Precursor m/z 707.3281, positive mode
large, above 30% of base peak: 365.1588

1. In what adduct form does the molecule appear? [2M+Na]+
2. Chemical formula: C18H22N4O3
3. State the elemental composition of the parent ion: C36H44N8NaO6+
4. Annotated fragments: 365.1588 C18H22N4NaO3+
5. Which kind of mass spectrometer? Bruker timsTOF Pro 2
6. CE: stepped 20/40/60 eV
7. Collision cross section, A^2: 260.5
